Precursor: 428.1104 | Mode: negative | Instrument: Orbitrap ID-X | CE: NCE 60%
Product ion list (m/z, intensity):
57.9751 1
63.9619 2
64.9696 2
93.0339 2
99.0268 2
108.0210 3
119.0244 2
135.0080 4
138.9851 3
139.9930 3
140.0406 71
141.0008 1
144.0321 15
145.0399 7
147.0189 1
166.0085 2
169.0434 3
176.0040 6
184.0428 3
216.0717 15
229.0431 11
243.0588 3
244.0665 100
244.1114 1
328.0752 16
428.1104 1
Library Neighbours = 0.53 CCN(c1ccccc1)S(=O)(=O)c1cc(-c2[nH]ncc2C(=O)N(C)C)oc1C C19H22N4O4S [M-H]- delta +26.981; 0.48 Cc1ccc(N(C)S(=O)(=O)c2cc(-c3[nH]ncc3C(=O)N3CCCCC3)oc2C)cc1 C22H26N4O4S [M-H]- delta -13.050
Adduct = [M-H]-
Candidate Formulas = C18H19ClF3N5O2 (-0.6 ppm), C21H23N3O3S2 (-0.9 ppm), C21H20FN3O4S (+4.2 ppm); 111 CHNOPSFCl formulas within 5 ppm
Formula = C21H23N3O3S2
Fragments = 244.0665 C13H12N2OS-, 229.0431 C12H9N2OS-, 184.0428 C8H10NO2S-, 140.0406 C6H8N2S-, 138.9851 C6H3O2S-
Smiles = c1(C(C)C)csc(NC(=O)c2ccc(S(=O)(=O)N(C)Cc3ccccc3)cc2)n1
